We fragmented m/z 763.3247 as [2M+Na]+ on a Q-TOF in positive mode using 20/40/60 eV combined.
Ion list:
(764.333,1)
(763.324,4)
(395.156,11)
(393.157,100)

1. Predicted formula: C16H26N4O4S
